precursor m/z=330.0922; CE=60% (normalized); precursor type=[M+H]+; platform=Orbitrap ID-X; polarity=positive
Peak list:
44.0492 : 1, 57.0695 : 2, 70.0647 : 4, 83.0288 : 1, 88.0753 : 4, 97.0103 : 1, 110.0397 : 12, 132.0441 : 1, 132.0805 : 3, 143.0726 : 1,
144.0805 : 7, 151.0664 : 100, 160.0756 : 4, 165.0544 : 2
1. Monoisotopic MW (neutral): 329.0846
2. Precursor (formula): C13H17FN3O4S+
3. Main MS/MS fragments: 151.0664 C8H8FN2+, 110.0397 C6H5FN+, 88.0753 C4H10NO+, 70.0647 C4H8N+
4. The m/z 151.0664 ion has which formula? C8H8FN2+
5. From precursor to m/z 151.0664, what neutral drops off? C5H9NO4S
6. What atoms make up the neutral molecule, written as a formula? C13H16FN3O4S
7. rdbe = 7
8. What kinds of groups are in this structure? amide; aniline nitrogen; sulfonamide; benzene ring; morpholine; aryl fluoride
9. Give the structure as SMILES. CN1c2ccc(F)cc2N(CC(=O)N2CCOCC2)S1(=O)=O
